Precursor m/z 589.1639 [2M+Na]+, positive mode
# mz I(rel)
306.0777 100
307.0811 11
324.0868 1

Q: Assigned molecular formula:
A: C13H17NO4S
Q: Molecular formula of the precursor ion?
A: C26H34N2NaO8S2+
Q: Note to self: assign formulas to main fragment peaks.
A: 306.0777 C13H17NNaO4S+
Q: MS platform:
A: Bruker timsTOF Pro 2
Q: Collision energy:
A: 20/40/60 eV combined
Q: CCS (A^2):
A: 233.4
